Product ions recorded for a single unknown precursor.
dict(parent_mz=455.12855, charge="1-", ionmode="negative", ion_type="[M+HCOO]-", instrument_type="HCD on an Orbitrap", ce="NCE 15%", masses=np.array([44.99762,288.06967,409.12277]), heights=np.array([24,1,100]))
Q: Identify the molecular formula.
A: C22H22N2O4S
Q: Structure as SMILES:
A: COc1ccccc1N(C)S(=O)(=O)c1ccc(C(=O)NCc2ccccc2)cc1
